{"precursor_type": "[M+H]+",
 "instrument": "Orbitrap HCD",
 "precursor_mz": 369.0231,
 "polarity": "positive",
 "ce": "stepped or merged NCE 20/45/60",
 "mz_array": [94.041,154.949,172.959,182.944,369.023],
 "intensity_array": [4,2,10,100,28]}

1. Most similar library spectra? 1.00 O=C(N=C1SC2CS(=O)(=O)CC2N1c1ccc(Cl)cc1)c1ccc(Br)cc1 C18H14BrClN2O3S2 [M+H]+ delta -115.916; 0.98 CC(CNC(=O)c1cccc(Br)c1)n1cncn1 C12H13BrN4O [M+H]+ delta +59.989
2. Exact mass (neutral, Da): 368.0160
3. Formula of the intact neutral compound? C18H13BrN2O2
4. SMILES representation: O=C(c1ccc(Br)cc1)N1CCc2cc(-c3ccno3)ccc21
5. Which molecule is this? 1-(4-BROMOBENZOYL)-5-(1,2-OXAZOL-5-YL)-2,3-DIHYDRO-1H-INDOLE
